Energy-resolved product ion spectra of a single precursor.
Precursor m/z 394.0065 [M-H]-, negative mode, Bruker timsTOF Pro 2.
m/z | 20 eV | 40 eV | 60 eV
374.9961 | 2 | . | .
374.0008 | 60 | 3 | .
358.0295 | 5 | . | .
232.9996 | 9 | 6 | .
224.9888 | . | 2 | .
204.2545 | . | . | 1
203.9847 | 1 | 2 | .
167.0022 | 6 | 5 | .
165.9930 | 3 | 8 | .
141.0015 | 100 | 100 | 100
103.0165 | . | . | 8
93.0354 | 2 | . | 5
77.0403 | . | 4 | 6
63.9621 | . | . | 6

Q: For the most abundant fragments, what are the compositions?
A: 374.0008 C16H9ClN3O4S-; 141.0015 C6H5O2S-
Q: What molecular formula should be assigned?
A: C16H11ClFN3O4S
Q: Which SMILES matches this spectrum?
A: Nc1cc(OC(=O)c2ccc(F)cc2Cl)nn1S(=O)(=O)c1ccccc1
